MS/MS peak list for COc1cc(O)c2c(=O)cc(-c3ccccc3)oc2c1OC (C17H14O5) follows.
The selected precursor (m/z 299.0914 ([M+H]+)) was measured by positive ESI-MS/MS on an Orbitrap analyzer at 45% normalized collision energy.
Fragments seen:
152.010 8
182.021 8
238.063 32 C15H10O3+
254.058 8 C15H10O4+
255.066 100 C15H11O4+
266.058 9 C16H10O4+
267.066 17 C16H11O4+
283.061 73 C16H11O5+
284.069 50 C16H12O5+
299.092 19 C17H15O5+
